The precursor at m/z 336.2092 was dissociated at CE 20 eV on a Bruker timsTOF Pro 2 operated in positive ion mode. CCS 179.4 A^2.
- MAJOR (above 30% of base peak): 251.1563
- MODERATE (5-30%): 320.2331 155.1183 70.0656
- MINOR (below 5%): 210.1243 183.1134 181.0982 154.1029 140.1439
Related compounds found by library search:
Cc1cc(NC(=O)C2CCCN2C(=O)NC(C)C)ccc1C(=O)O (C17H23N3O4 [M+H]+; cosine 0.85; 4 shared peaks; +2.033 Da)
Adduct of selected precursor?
[M+H]+
Monoisotopic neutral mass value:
335.2009
Formulas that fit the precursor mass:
C20H30ClNO (+1.0 ppm), C17H31ClFNO2 (-2.4 ppm), C18H26FN3O2 (+3.0 ppm), C8H24F3N9O2 (+4.2 ppm), C16H34NO2PS (-8.5 ppm); 21 CHNOPSFCl formulas within 10 ppm
Deduce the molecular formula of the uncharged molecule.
C18H26FN3O2
Deduce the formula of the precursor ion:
C18H27FN3O2+
Resolved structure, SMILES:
CC(C)NC(=O)N1CCCC1C(=O)NCCCc1cccc(F)c1
